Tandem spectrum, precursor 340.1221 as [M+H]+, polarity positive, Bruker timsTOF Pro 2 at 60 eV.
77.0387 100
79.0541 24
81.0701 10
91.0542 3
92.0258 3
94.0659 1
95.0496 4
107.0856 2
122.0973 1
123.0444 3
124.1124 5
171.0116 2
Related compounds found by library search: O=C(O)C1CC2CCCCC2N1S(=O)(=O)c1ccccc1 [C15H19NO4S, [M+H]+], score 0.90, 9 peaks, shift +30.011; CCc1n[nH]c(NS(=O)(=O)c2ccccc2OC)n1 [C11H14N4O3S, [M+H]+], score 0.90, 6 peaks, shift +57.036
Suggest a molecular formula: C16H21NO5S
Write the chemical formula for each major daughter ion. 124.1124 C8H14N+, 95.0496 C6H7O+, 81.0701 C6H9+, 79.0541 C6H7+, 77.0387 C6H5+
Identify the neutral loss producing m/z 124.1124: C8H8O5S
Best-matching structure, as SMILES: c1cccc(OC)c1S(=O)(=O)N1C(C(=O)O)CC2CCCCC21
